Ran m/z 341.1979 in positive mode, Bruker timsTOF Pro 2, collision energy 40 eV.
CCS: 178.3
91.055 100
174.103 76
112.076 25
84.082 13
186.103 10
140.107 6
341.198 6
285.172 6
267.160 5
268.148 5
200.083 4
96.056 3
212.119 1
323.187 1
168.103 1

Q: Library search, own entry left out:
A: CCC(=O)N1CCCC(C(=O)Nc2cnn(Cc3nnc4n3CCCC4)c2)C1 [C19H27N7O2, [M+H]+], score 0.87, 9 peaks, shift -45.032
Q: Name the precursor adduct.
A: [M+H]+
Q: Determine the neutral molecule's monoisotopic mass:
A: 340.1899
Q: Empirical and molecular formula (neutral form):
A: C19H24N4O2
Q: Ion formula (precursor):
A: C19H25N4O2+
Q: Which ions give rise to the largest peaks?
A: 174.103 C10H12N3+, 112.076 C6H10NO+, 91.055 C7H7+
Q: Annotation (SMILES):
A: CCC(=O)N1CCCC(C(=O)Nc2nccn2Cc2ccccc2)C1
